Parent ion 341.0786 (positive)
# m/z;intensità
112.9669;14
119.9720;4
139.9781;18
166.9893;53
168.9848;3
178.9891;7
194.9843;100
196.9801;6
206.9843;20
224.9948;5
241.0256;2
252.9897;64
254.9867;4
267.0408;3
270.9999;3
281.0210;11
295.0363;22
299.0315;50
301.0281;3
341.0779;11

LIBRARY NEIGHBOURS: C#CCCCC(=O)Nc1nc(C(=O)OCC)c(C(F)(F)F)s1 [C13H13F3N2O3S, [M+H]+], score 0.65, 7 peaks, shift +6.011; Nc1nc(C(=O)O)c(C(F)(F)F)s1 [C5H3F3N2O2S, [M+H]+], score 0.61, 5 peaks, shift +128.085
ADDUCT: [M+H]+
FORMULA: C12H15F3N2O4S
SMILES: C(C)OC(=O)c1nc(NC(=O)COC(C)C)sc1C(F)(F)F
INSTRUMENT: Bruker timsTOF Pro 2
COLLISION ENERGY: 20/40/60 eV combined
CCS: 172.2
